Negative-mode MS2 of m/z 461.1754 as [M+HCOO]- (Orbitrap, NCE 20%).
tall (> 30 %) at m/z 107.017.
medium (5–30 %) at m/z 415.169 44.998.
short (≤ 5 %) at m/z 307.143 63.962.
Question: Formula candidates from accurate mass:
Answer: C14H30ClFN6O3S (-0.2 ppm), C22H28N2O4S (+0.5 ppm), C14H24N8O7 (+1.0 ppm), C14H27ClF6N4O (-1.3 ppm), C17H35Cl2N2O3P (+2.3 ppm); 70 CHNOPSFCl formulas within 5 ppm
Question: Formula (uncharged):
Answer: C22H28N2O4S
Question: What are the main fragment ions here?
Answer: 415.169 C22H27N2O4S-; 107.017 C3H7O2S-; 63.962 O2S-
Question: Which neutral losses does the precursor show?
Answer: CH2O2 (formic acid from the adduct) to 415.169
Question: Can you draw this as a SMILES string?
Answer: CCCS(=O)(=O)N1CCCc2cc(NC(=O)Cc3ccc(OCC)cc3)ccc21
